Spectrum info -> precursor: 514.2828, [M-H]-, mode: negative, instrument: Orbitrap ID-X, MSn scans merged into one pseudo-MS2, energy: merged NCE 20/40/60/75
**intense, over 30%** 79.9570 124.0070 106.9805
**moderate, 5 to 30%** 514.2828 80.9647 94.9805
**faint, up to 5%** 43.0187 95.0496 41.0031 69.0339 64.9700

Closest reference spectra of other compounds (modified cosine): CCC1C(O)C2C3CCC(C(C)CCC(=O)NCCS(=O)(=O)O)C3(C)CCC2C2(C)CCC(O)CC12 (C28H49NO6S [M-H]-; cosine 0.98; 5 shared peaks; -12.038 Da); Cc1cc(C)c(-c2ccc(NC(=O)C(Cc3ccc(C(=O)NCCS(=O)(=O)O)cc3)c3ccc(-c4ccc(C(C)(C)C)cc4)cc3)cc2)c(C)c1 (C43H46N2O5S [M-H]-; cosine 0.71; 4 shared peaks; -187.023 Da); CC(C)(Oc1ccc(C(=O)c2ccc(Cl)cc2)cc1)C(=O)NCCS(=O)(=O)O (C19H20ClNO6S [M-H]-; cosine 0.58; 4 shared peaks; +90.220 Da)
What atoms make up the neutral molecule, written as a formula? C26H45NO7S
Precursor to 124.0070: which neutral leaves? C24H38O4
Diagnostic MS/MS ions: 124.0070 = taurine, 79.9570 = SO3 radical anion
Number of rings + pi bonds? 5
Which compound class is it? Lipids and lipid-like molecules > Steroids and steroid derivatives
Pathway/superclass/class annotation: Terpenoids / Steroids / Cholane steroids
Please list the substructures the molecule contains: amide, alcohol, sulfonic acid, steroid-type tetracycle
Output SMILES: CC(CCC(=O)NCCS(=O)(=O)O)C1CCC2C3C(O)CC4CC(O)CCC4(C)C3CC(O)C12C
Genus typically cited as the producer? Homo
